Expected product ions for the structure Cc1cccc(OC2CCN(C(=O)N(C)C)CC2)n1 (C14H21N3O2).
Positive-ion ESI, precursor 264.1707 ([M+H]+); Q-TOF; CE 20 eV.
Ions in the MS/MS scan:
Ion m/z	Rel. Int.
72.044	206
101.071	150
110.060	402
155.118	1000
264.171	28
CCS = 154.6
